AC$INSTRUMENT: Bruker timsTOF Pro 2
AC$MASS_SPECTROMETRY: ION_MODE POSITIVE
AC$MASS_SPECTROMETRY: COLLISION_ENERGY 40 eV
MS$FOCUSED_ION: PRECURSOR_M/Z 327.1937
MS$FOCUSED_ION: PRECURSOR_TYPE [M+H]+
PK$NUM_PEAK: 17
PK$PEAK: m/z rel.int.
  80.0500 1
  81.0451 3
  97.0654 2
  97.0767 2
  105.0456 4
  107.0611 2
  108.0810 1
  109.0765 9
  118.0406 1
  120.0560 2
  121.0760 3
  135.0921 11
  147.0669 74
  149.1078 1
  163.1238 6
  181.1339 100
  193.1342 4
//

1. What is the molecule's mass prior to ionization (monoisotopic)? 326.1855
2. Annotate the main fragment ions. 181.1339 C10H17N2O+; 163.1238 C10H15N2+; 147.0669 C7H7N4+; 135.0921 C8H11N2+; 109.0765 C6H9N2+
3. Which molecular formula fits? C17H22N6O
4. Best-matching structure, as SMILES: CCn1nccc1C1OCCCC1CNc1nc(C)cc(C#N)n1
5. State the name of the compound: 2-({[(2R,3S)-2-(1-ethyl-1H-pyrazol-5-yl)oxan-3-yl]methyl}amino)-6-methylpyrimidine-4-carbonitrile
